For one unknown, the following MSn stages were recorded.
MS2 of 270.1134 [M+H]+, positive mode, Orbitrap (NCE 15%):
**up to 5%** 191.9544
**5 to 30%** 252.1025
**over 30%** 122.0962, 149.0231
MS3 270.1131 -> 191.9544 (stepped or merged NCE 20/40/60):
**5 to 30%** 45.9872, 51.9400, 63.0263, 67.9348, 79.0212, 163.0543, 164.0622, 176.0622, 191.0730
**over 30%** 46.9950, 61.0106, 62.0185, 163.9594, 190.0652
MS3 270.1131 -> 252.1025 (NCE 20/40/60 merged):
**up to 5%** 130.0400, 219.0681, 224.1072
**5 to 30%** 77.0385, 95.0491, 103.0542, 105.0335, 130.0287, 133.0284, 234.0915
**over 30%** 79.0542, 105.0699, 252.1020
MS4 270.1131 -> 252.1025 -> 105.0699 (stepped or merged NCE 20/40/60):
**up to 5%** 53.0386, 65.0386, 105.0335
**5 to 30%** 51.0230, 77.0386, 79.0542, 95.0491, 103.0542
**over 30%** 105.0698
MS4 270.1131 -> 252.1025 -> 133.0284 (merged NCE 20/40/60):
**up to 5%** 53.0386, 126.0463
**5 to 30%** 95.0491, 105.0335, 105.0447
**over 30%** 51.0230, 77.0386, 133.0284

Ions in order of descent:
C16H16NO3+ -(H2O)-> C16H14NO2+ -(C8H5NO2)-> C8H9+
C16H16NO3+ -(H2O)-> C16H14NO2+ -(C8H9N)-> C8H5O2+
Question: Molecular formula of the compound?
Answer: C16H15NO3
Question: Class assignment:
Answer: Benzene and substituted derivatives / Anilides
Question: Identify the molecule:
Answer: Ftaxilide
Question: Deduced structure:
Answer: Cc1cccc(C)c1NC(=O)c1ccccc1C(=O)O
